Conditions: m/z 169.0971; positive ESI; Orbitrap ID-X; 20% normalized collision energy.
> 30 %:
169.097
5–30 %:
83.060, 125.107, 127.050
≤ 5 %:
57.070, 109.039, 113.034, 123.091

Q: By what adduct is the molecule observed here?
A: [M+H]+
Q: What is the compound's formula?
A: C8H12N2O2
Q: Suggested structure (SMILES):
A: CC(C)c1c(C(=O)O)cnn1C
